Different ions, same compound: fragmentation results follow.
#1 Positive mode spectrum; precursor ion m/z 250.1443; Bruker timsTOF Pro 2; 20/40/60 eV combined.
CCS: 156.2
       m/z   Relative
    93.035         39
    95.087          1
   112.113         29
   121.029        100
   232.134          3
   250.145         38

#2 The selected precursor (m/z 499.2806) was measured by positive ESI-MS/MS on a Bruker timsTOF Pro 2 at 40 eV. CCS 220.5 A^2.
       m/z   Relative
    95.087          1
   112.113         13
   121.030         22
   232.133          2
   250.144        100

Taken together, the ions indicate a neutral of 249.1370 from 250.1443 as [M+H]+, 249.1367 from 499.2806 as [2M+H]+.
{"formula": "C14H19NO3", "fragments": "from the [2M+H]+ precursor, 250.144 C14H20NO3+; 121.030 C7H5O2+; 112.113 C7H14N+", "name": "3-[2-(hydroxymethyl)-3-methylpiperidine-1-carbonyl]phenol", "smiles": "CC1CCCN(C(=O)c2cccc(O)c2)C1CO"}
